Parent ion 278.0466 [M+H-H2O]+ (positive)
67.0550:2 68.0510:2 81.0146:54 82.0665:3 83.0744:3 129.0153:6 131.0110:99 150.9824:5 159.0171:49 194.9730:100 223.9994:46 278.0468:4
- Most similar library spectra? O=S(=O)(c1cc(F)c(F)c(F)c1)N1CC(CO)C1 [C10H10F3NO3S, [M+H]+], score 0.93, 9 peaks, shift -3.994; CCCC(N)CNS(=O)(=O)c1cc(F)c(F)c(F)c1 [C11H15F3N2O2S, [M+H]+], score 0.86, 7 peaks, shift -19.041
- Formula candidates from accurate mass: C6H16ClF2N5S2 (-1.6 ppm), C11H12F3NO3S (+3.0 ppm), C17H13NS2 (+3.2 ppm), C8H17Cl2F2N3S (+3.6 ppm), C10H10N5O4P (+9.7 ppm); 49 CHNOPSFCl formulas within 10 ppm
- Formula: C11H12F3NO3S
- What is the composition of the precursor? C11H11F3NO2S+
- What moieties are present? alcohol; sulfonamide; benzene ring; aryl fluoride
- Candidate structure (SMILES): C(NS(=O)(=O)c1cc(F)c(F)c(F)c1)C(O)C1CC1
- Instrument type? Bruker timsTOF Pro 2
- CE: stepped 20/40/60 eV
- CCS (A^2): 151.9
